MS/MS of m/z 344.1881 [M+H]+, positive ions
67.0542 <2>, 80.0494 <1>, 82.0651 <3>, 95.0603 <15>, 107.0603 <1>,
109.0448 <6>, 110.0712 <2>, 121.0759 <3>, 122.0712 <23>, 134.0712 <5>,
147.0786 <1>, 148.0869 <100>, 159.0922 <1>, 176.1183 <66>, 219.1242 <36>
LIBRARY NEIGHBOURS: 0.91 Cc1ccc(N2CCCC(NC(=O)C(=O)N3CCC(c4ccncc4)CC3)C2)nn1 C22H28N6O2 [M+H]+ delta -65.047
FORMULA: C18H22FN5O
PRECURSOR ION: C18H23FN5O+
FRAGMENTS: 219.1242 C11H15N4O+, 176.1183 C10H14N3+, 148.0869 C8H10N3+, 134.0712 C7H8N3+, 122.0712 C6H8N3+, 109.0448 C7H6F+, 95.0603 C5H7N2+
RDBE: 10
SMILES: Cc1ccc(N2CCCC(NC(=O)NCc3cccc(F)c3)C2)nn1
INSTRUMENT: Orbitrap ID-X
COLLISION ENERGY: 60% (normalized)
